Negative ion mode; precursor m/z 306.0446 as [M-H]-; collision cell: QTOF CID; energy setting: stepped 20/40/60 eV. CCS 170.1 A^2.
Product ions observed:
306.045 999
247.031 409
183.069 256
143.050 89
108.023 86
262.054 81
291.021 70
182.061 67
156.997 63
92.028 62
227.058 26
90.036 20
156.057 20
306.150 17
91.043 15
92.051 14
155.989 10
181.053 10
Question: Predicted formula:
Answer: C14H13NO5S
Question: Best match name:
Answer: 4-(4-methoxybenzenesulfonamido)benzoic acid
Question: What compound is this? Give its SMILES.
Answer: COc1ccc(S(=O)(=O)Nc2ccc(C(=O)O)cc2)cc1
